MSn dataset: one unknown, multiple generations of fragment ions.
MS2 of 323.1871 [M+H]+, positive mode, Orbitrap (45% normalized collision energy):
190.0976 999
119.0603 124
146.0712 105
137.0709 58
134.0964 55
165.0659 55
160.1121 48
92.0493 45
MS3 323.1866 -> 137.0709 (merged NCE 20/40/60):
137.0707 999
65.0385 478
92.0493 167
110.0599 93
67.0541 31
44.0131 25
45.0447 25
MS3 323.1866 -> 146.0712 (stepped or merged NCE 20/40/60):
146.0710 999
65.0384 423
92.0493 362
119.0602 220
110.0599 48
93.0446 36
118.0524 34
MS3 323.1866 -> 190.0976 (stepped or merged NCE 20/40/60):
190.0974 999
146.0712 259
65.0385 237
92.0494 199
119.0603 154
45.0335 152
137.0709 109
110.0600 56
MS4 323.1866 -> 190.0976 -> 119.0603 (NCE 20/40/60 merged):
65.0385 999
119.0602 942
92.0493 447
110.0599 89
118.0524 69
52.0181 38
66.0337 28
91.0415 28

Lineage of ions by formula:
C19H23N4O+ -(C11H15NO)-> C8H8N3+
C19H23N4O+ -(C9H11N)-> C10H12N3O+ -(C3H5NO)-> C7H7N2+
1. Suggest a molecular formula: C19H22N4O
2. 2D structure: O=C(NCCN1CCc2ccccc2C1)c1cc(C2CC2)ncn1
